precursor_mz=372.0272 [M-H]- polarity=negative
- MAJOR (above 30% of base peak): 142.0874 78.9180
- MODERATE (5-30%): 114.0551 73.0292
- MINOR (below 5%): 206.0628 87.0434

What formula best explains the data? C15H20BrNO3S. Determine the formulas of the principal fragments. 142.0874 C7H12NO2-, 114.0551 C5H8NO2-, 87.0434 C4H7O2-, 78.9180 Br-, 73.0292 C3H5O2-. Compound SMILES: CC(CN(C(=O)CCCc1ccc(Br)s1)C1CC1)C(=O)O. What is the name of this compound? 3-[4-(5-bromothiophen-2-yl)-N-cyclopropylbutanamido]-2-methylpropanoic acid. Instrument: Bruker timsTOF Pro 2. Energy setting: 40 eV. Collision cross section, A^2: 188.3.
